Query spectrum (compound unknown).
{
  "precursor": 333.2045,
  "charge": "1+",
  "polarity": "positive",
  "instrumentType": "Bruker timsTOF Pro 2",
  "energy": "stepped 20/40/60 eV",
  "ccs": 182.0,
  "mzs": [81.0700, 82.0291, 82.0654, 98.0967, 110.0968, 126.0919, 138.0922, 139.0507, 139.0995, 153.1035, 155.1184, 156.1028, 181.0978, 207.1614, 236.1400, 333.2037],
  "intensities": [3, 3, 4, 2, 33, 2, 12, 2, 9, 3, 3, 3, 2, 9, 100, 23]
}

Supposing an [M+H]+ ion, M works out to 333.2045 - 1.0073 = 332.1972 Da.
Entry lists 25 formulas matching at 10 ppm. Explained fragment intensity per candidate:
C13H25FN6O3 0.0 ppm, 100%
C16H24N6O2 +3.5 ppm, 100%
C20H28O4 -4.6 ppm, 59%
C16H32N2OS2 +4.9 ppm, 96%
C11H25ClN10 +6.0 ppm, 91%
Coverage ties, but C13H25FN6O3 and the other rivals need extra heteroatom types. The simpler C16H24N6O2 is right (+3.5 ppm; RDBE 8).
So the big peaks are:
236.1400 C12H18N3O2+, loss of C4H7N3
207.1614 C11H19N4+, loss of C5H6N2O2
155.1184 C8H15N2O+, loss of C8H10N4O
139.0995 C6H11N4+, loss of C10H14N2O2
138.0922 C8H12NO+, loss of C8H13N5O
110.0968 C7H12N+, loss of C9H13N5O2
82.0654 C5H8N+, loss of C11H17N5O2
Product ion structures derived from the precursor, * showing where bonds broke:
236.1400 *CC1CCCCN1CC(=O)Nc1cc(C)no1
207.1614 *CN1CCCCC1Cn1nc(C)nc1C
155.1184 *CC1CCCCN1CC(=O)N*
138.0922 *CC1CCCCN1CC(*)=O
Hence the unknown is Cc1cc(NC(=O)CN2CCCCC2Cn2nc(C)nc2C)on1, corresponding to C16H24N6O2.
